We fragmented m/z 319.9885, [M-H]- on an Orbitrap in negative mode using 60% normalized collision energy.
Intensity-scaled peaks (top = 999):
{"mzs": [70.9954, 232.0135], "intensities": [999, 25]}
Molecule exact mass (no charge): 320.9950. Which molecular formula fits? C11H7ClF3N3OS. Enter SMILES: Cc1nnsc1C(=O)Nc1cc(C(F)(F)F)ccc1Cl.
